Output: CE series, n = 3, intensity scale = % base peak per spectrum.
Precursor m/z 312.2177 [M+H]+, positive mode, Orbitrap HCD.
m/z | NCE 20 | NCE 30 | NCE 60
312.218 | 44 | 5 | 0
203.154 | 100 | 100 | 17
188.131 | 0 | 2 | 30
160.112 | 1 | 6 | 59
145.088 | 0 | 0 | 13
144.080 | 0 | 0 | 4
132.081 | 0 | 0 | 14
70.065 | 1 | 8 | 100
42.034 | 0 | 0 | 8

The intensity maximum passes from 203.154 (C13H19N2+) at low energy to 70.065 (C4H8N+) at high energy.
{"fragments": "203.154 C13H19N2+; 188.131 C12H16N2+; 160.112 C11H14N+; 145.088 C10H11N+; 132.081 C9H10N+; 70.065 C4H8N+", "formula": "C18H25N5", "smiles": "c1ccc(N2CCN(Cc3nnc4n3CCC4)CC2)c(C)c1C"}
